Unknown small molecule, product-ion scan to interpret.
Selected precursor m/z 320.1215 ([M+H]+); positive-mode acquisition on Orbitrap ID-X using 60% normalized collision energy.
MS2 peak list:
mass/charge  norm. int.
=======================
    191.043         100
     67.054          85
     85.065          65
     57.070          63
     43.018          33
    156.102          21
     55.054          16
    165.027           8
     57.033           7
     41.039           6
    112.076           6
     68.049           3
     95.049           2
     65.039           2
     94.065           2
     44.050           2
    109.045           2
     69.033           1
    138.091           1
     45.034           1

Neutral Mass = 319.1144
Precursor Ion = C13H17F3N3O3+
Fragments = 191.043 C7H6F3N2O+, 85.065 C5H9O+, 67.054 C5H7+, 57.070 C4H9+, 43.018 C2H3O+
Diagnostic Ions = 57.070 = butyl cation
Formula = C13H16F3N3O3
Rdbe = 6
Groups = amide, trifluoromethyl
Smiles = O=C(NCCn1nc(C(F)(F)F)ccc1=O)C1CCOCC1
